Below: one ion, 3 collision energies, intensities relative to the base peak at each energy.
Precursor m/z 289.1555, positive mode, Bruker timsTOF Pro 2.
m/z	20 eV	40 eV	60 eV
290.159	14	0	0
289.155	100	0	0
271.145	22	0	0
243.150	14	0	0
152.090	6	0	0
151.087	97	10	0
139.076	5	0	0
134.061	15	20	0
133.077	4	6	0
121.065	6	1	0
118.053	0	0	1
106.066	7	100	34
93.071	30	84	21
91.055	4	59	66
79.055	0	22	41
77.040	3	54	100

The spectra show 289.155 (C16H21N2O3+) as the strongest signal at low energy, with 77.040 (C6H5+) taking its place at high energy.
adduct: [M+H]+
fragments: 271.145 C16H19N2O2+, 243.150 C15H19N2O+, 151.087 C8H11N2O+, 134.061 C8H8NO+, 106.066 C7H8N+, 93.071 C7H9+, 91.055 C7H7+, 79.055 C6H7+
formula: C16H20N2O3
smiles: N(C(=O)c1cccc(CC)n1)C1CC2CC(C(=O)O)CC21
name: rac-(1R,5R,6S)-6-(6-ethylpyridine-2-amido)bicyclo[3.2.0]heptane-3-carboxylic acid
